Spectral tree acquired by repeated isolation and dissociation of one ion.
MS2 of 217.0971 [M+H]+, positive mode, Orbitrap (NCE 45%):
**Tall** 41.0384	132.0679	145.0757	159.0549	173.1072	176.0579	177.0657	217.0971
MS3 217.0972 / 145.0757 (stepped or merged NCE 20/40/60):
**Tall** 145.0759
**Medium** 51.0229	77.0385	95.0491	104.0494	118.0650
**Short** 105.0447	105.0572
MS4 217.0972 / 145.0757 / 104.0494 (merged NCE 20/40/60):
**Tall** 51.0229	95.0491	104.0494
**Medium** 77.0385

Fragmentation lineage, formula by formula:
C12H13N2O2+, minus C3H4O2 gives C9H9N2+, minus C2H3N gives C7H6N+
Q: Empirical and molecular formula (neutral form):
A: C12H12N2O2
Q: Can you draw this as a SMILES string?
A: Cc1nc2cc(C(=O)O)ccc2n1C1CC1
